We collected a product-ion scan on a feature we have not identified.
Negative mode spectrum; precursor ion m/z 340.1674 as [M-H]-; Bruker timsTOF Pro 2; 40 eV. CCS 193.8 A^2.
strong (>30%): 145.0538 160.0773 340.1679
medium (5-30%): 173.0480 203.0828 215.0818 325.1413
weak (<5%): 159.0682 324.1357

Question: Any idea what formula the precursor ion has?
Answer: C19H22N3O3-
Question: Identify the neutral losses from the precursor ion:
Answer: CH3 (a methyl radical) to 325.1413
Question: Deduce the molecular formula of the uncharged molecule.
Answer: C19H23N3O3
Question: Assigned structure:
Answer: CC1(C)C(=O)Nc2cc(C(=O)NC3CCC(=O)NC3C3CC3)ccc21
Question: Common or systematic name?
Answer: N-[(2S,3R)-2-cyclopropyl-6-oxopiperidin-3-yl]-3,3-dimethyl-2-oxo-2,3-dihydro-1H-indole-6-carboxamide
